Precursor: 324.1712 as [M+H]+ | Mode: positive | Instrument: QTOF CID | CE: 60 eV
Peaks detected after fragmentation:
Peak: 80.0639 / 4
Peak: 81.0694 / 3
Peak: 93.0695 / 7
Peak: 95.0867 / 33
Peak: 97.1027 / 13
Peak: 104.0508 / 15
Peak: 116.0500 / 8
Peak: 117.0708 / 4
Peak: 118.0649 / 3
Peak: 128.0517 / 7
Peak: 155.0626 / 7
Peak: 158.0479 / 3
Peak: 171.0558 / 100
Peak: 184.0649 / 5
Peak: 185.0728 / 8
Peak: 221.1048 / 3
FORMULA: C19H21N3O2
SMILES: CC1CCC(NC(=O)Cn2cc(C#N)c(=O)c3ccccc32)CC1
NAME: 2-(3-cyano-4-oxo-1,4-dihydroquinolin-1-yl)-N-(4-methylcyclohexyl)acetamide
